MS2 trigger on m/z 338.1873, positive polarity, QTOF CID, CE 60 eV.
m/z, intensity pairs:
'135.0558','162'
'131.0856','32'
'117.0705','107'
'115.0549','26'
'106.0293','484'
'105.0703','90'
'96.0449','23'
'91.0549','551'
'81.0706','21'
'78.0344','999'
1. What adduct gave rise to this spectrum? [M+H]+
2. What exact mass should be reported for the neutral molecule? 337.1790
3. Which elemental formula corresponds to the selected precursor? C20H24N3O2+
4. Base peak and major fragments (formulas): 135.0558 C7H7N2O+, 131.0856 C10H11+, 117.0705 C9H9+, 106.0293 C6H4NO+, 105.0703 C8H9+, 91.0549 C7H7+, 78.0344 C5H4N+
5. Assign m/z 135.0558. C7H7N2O+
6. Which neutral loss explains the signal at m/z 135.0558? C13H17NO
7. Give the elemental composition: C20H23N3O2
8. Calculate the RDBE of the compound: 11
9. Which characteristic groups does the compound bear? amide; benzene ring; pyridine; piperidine
10. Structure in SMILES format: CC1(c2ccccc2)CCCN(C(=O)CNC(=O)c2ccccn2)C1
